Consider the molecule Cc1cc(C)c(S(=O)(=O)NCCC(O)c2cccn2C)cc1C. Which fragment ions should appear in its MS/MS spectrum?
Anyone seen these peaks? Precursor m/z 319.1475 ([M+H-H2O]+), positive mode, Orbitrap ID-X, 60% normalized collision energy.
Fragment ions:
42.0337 0.15 [C2H4N+]
79.0538 0.12 [C6H7+]
80.0491 0.02 [C5H6N+]
91.0539 0.44 [C7H7+]
93.0569 0.06 [C6H7N+]
93.0695 0.04 [C7H9+]
95.0488 0.02 [C6H7O+]
103.0539 0.03 [C8H7+]
104.0618 0.02 [C8H8+]
108.0804 0.58 [C7H10N+]
117.0695 0.13 [C9H9+]
119.0852 1.00 [C9H11+]
120.0804 0.65 [C8H10N+]
137.0957 0.17
139.0209 0.03 [C7H7OS+]
147.0914 0.25
